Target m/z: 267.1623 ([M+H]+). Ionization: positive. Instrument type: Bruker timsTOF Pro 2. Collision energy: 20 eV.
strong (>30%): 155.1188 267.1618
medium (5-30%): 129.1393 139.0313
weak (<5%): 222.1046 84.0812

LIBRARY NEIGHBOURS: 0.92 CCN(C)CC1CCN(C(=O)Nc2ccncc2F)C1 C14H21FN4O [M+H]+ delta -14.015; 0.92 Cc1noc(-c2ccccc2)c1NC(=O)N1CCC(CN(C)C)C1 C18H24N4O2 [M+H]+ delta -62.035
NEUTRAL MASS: 266.1543
FORMULA: C13H19FN4O
FRAGMENTS: 155.1188 C8H15N2O+, 139.0313 C6H4FN2O+, 129.1393 C7H17N2+
SMILES: CN(C)CC1CCN(C(=O)Nc2ccncc2F)C1
